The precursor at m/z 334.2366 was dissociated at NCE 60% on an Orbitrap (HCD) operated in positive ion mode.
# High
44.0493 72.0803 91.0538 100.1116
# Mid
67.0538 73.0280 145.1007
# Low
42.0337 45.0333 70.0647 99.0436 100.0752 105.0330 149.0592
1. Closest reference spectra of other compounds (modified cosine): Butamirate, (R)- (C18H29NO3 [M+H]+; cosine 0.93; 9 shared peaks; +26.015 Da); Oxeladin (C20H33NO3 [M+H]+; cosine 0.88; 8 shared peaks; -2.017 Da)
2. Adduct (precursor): [M+H]+
3. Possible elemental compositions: C15H32ClN5O (-0.6 ppm), C13H28FN7O2 (+1.4 ppm), C18H33F2NS (-2.6 ppm), C20H31NO3 (-3.2 ppm); 7 CHNOPSFCl formulas within 5 ppm
4. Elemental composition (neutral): C20H31NO3
5. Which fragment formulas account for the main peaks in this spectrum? 100.1116 C6H14N+, 72.0803 C4H10N+, 44.0493 C2H6N+
6. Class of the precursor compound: Benzenoids / Benzene and substituted derivatives
7. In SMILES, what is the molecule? CCN(CC)CCOCCOC(=O)C1(c2ccccc2)CCCC1
8. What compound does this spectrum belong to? carbetapentane
